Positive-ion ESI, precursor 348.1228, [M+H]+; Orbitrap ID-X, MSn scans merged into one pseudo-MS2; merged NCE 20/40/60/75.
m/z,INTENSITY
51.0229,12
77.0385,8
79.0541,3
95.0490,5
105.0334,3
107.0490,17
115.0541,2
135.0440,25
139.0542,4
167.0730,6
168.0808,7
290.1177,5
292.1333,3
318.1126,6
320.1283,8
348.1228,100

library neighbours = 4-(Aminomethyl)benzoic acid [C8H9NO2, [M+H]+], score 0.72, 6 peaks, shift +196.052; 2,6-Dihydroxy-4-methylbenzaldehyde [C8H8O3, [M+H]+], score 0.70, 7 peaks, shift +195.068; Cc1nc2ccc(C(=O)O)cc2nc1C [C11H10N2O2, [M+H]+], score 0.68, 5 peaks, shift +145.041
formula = C21H17NO4
fragments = 320.1283 C20H18NO3+, 168.0808 C12H10N+, 135.0440 C8H7O2+, 107.0490 C7H7O+, 77.0385 C6H5+
diagnostic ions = 135.0440 = methylenedioxybenzyl or methoxybenzoyl, 107.0490 = hydroxybenzyl, 77.0385 = phenyl
smiles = c1cc2c(cc1Cc1cncc(Cc3ccc4c(c3)OCO4)c1)OCO2
